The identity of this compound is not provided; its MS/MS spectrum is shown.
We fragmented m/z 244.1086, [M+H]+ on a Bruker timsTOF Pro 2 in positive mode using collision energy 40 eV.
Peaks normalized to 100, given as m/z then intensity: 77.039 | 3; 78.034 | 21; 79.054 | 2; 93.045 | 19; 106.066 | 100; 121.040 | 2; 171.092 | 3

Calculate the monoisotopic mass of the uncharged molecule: 243.1008
Candidate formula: C13H13N3O2
How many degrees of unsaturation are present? 9
What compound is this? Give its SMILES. CC(Nc1cccc(C(=O)O)n1)c1ccccn1
What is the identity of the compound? 6-{[1-(pyridin-2-yl)ethyl]amino}pyridine-2-carboxylic acid
